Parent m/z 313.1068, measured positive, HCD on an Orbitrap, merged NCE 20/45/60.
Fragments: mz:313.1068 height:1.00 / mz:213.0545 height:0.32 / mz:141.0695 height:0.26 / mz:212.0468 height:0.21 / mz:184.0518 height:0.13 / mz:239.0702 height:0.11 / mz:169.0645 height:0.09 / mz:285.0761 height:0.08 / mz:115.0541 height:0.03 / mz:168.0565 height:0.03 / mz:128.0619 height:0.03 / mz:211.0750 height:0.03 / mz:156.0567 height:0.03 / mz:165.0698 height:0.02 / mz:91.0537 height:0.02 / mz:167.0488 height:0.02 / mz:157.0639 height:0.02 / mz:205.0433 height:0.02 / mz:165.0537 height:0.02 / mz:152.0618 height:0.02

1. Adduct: [M+H]+
2. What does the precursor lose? C2H4 (ethylene) to 285.0761
3. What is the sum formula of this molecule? C18H16O5
4. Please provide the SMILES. CCOC(=O)C(C)Oc1ccc2c(c1)oc(=O)c1ccccc12
